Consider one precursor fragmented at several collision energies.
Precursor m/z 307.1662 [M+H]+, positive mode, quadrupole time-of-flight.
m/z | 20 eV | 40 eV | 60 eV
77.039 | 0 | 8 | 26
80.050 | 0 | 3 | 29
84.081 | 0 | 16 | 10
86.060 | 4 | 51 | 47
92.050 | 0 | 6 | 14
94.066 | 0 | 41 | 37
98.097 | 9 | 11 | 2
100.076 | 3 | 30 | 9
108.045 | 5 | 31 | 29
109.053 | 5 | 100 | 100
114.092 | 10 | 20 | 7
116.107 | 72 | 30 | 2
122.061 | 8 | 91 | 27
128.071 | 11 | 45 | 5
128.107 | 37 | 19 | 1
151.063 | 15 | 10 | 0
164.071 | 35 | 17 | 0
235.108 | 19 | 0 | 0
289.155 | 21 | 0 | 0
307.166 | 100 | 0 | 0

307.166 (C16H23N2O4+) dominates at low energy and 109.053 (C6H7NO+) at high energy.
Neutral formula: C16H22N2O4. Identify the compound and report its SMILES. CCC1CN(C(=O)COc2ccc(NC(C)=O)cc2)CCO1.
